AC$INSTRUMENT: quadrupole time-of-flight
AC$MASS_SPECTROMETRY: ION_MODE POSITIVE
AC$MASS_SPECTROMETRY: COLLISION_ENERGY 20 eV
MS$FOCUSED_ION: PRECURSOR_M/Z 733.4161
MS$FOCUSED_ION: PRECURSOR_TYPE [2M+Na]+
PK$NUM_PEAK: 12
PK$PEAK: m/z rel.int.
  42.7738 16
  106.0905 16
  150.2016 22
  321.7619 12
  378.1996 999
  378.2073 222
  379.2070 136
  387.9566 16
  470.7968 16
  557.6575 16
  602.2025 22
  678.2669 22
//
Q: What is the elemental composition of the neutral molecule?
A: C18H25N7O
Q: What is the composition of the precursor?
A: C36H50N14NaO2+
Q: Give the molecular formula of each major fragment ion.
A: 378.1996 C18H25N7NaO+
